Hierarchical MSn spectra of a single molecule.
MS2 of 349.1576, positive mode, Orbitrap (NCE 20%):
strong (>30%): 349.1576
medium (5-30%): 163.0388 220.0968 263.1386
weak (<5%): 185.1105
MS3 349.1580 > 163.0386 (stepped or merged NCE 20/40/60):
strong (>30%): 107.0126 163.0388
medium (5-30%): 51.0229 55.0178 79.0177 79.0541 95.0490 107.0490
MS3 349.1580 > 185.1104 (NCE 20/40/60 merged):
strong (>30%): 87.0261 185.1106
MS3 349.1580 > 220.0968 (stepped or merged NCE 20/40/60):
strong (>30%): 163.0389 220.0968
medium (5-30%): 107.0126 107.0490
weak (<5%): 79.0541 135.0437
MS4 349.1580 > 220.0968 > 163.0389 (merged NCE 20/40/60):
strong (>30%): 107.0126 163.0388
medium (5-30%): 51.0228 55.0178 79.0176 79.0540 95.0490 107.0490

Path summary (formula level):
C18H25N2O3S+ -(C9H18N2S)-> C9H7O3+
C18H25N2O3S+ -(C9H8O3)-> C9H17N2S+
C18H25N2O3S+ -(C6H11NS)-> C12H14NO3+ -(C3H7N)-> C9H7O3+
ADDUCT	[M+H]+
FORMULA	C18H24N2O3S
SMILES	O=C(c1cccc2c1OCCO2)N1CCCN(C2CCSC2)CC1
